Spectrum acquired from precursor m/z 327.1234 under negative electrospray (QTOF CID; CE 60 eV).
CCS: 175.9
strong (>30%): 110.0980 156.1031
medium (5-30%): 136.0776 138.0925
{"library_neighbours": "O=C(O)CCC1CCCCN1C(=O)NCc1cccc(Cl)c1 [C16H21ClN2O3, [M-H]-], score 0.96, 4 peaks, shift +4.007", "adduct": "[M-H]-", "formula": "C14H21ClN4O3", "precursor_ion": "C14H20ClN4O3-", "fragments": "156.1031 C8H14NO2-, 138.0925 C8H12NO-, 136.0776 C8H10NO-, 110.0980 C7H12N-", "groups": "carboxylic acid, urea, piperidine, pyrazole, aryl chloride", "smiles": "c1(Cl)cn(C)nc1CNC(=O)N1CCCCC1CCC(=O)O"}
